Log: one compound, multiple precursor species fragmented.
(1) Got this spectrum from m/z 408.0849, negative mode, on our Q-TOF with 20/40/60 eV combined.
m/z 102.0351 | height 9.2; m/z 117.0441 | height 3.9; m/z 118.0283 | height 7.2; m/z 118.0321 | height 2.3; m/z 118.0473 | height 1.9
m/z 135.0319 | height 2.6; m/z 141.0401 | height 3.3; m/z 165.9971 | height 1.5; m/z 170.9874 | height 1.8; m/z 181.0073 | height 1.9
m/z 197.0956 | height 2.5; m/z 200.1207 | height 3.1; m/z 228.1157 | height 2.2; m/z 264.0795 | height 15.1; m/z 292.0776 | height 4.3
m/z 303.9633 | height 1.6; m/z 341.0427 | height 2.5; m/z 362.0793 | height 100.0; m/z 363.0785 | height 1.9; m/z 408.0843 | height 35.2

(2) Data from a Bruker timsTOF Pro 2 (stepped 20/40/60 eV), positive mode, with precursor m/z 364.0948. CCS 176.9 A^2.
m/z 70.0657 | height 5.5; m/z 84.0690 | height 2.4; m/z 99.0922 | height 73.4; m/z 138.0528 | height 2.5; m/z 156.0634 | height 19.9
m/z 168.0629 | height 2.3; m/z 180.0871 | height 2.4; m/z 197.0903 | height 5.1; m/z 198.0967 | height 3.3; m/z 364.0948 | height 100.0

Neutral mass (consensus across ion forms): 363.0867 from 408.0849 as [M+HCOO]-, 363.0875 from 364.0948 as [M+H]+
{"formula": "C14H16F3N3O3S", "fragments": "from the [M+HCOO]- precursor, 362.0793 C14H15F3N3O3S-; 102.0351 C7H4N-", "smiles": "N#Cc1ccccc1S(=O)(=O)N1CCN(CC(O)C(F)(F)F)CC1"}
